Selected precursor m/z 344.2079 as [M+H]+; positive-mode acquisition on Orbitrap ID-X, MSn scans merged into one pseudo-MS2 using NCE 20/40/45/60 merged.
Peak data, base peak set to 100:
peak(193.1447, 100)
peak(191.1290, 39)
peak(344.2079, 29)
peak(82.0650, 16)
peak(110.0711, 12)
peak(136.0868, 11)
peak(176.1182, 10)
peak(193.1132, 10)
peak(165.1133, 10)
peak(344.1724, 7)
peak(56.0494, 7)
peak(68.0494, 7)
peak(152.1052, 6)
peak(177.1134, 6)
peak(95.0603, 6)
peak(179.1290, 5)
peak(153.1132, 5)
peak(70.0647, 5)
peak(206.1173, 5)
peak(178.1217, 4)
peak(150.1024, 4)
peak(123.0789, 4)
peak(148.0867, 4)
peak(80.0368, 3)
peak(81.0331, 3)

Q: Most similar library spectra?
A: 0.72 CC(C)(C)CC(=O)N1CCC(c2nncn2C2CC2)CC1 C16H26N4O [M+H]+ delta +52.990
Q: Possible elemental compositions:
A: C18H25N5O2 (-0.6 ppm), C13H28F3N5S (-3.3 ppm), C15H26FN5O3 (-3.9 ppm); 14 CHNOPSFCl formulas within 5 ppm
Q: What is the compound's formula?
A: C18H25N5O2
Q: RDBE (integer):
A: 9
Q: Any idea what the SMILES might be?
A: Cc1noc(C)c1CCC(=O)N1CCC(c2nc(C3CC3)n[nH]2)CC1
Q: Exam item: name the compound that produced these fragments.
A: 1-[4-(5-CYCLOPROPYL-4H-1,2,4-TRIAZOL-3-YL)PIPERIDIN-1-YL]-3-(3,5-DIMETHYL-1,2-OXAZOL-4-YL)PROPAN-1-ONE
